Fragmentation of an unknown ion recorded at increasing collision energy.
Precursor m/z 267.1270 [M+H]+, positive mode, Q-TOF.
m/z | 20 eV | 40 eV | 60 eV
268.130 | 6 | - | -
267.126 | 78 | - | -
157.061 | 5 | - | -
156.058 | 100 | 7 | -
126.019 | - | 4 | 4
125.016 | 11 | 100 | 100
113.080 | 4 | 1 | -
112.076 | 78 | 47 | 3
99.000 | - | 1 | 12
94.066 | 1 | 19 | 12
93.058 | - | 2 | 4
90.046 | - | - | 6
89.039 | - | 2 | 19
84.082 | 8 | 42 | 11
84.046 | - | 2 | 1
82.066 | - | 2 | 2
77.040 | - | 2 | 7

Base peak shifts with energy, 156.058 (C8H11ClN+) first, then 125.016 (C7H6Cl+) at the top of the ramp.
Main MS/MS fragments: 156.058 C8H11ClN+; 125.016 C7H6Cl+; 112.076 C6H10NO+; 94.066 C6H8N+; 89.039 C7H5+; 84.082 C5H10N+
Molecular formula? C14H19ClN2O
Elucidated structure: CN(Cc1ccccc1Cl)C(=O)C1CCNCC1
